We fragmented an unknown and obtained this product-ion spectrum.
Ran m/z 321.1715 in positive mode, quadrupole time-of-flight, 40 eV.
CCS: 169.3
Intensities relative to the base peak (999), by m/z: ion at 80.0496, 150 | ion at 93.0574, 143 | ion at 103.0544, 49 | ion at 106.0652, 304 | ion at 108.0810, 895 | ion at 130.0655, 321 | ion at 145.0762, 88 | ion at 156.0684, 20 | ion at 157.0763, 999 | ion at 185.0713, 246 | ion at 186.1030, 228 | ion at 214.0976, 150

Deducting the [M+H]+ adduct from the precursor gives 321.1715 - 1.0073 = 320.1642 Da.
Mass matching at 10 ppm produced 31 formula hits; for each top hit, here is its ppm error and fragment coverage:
C19H20N4O +1.6 ppm, 100%
C16H21FN4O2 -2.0 ppm, 100%
C16H24N4OS -8.9 ppm, 100%
Result: C19H20N4O (+1.6 ppm, RDBE 12). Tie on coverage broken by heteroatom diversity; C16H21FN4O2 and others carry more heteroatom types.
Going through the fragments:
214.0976 C12H12N3O+, loss of C7H9N
186.1030 C11H12N3+, loss of C8H9NO
185.0713 C11H9N2O+, loss of C8H12N2
157.0763 C10H9N2+, loss of C9H12N2O
130.0655 C9H8N+, loss of C10H13N3O
108.0810 C7H10N+, loss of C12H11N3O
106.0652 C7H8N+, loss of C12H13N3O
93.0574 C6H7N+, loss of C13H14N3O
80.0496 C5H6N+, loss of C14H15N3O
Solution: methyl({[4-(pyrazin-2-yloxy)phenyl]methyl})[1-(pyridin-3-yl)ethyl]amine (C19H20N4O), SMILES CC(c1cccnc1)N(C)Cc1ccc(Oc2cnccn2)cc1.
